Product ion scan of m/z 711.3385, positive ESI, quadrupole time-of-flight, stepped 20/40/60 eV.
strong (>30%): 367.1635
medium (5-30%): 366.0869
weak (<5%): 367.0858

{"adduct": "[2M+Na]+", "formula": "C19H24N2O4"}
